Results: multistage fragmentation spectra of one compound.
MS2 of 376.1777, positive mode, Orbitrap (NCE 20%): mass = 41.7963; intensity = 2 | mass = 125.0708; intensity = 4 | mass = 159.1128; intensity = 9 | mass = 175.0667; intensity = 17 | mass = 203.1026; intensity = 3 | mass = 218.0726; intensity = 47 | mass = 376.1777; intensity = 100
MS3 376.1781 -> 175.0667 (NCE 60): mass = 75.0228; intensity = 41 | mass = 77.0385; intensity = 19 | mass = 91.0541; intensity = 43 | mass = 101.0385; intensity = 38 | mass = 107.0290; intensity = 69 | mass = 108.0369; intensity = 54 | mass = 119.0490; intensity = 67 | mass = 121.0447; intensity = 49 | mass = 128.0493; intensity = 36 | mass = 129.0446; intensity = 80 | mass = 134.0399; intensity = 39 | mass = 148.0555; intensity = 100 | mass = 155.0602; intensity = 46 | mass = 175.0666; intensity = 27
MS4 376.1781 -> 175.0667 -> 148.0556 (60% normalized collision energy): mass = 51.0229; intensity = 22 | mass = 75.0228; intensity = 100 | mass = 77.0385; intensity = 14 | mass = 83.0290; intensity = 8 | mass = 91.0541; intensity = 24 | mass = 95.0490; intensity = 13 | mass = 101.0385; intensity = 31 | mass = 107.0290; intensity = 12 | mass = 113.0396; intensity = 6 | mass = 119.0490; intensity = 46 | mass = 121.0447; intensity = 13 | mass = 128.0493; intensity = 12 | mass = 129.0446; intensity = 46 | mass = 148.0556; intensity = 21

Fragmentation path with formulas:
C18H23FN5O3+ -(C8H15N3O3)-> C10H8FN2+ -(CHN)-> C9H7FN+
Q: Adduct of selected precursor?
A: [M+H]+
Q: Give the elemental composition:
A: C18H22FN5O3
Q: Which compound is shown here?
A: N-{[3-fluoro-4-(1H-imidazol-1-yl)phenyl]methyl}-4-(2-methoxyacetyl)piperazine-1-carboxamide
Q: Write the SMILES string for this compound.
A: COCC(=O)N1CCN(C(=O)NCc2ccc(-n3ccnc3)c(F)c2)CC1
